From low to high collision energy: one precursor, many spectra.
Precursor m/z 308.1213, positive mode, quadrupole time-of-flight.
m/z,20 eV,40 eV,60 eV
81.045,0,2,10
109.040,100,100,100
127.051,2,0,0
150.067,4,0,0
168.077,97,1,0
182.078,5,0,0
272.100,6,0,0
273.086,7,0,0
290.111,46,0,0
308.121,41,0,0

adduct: [M+H]+
fragments: 290.111 C15H14F2N3O+; 168.077 C7H10N3O2+; 109.040 C5H5N2O+
formula: C15H15F2N3O2
smiles: Cn1cnc(C(=O)N2CC(O)CC2c2cc(F)ccc2F)c1
